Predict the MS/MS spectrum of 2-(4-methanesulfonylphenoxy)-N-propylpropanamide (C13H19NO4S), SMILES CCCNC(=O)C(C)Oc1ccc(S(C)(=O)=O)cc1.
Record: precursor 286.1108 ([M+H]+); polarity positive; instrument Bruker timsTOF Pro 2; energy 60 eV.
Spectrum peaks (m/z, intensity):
mz,intensity,formula
77.040,27,C6H5+
78.048,16,C6H6+
86.061,54,C4H8NO+
86.098,32,C5H12N+
91.055,100,C7H7+
94.042,30,C6H6O+
119.050,13,C8H7O+
120.057,12,C8H8O+
Ion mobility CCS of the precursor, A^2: 175.0
